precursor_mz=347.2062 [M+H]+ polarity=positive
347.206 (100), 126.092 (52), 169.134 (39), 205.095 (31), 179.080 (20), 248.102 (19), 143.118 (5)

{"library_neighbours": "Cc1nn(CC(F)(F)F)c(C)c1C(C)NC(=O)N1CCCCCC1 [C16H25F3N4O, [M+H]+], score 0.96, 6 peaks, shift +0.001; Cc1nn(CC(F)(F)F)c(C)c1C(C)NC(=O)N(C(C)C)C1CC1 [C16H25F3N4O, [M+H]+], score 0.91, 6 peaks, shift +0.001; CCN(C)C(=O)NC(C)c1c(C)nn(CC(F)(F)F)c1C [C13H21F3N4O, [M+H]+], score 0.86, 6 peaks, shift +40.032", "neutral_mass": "346.1980", "formula": "C16H25F3N4O", "fragments": "248.102 C10H13F3N3O+, 205.095 C9H12F3N2+, 179.080 C7H10F3N2+, 169.134 C9H17N2O+, 143.118 C7H15N2O+, 126.092 C7H12NO+", "rdbe": "5", "smiles": "n1c(C)c(C(C)NC(=O)N2CCCC2(C)C)c(C)n1CC(F)(F)F", "instrument": "Bruker timsTOF Pro 2", "collision_energy": "20 eV", "ccs": "180.1"}
